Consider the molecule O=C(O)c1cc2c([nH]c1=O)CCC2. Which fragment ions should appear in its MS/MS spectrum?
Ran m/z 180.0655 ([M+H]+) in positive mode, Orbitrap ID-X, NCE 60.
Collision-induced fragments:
MZ,Int. [%]
79.0538,100
95.0488,31
96.0440,9
106.0284,9
106.0647,30
152.0702,32
162.0545,6
180.0652,41
